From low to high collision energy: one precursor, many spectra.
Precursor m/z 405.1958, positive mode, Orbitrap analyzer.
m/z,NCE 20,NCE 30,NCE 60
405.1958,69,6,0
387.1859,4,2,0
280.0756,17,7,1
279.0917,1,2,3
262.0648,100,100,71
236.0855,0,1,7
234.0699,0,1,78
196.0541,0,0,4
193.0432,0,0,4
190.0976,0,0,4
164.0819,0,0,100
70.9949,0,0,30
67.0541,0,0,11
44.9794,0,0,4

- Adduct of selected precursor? [M+H]+
- Major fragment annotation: 262.0648 C12H12N3O2S+; 234.0699 C11H12N3OS+; 67.0541 C5H7+
- Top-ranked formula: C20H28N4O3S
- Deduced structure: Cc1nc(-c2c(C)c(C)nn(C)c2=O)sc1C(=O)NCC(O)C1CCCCC1
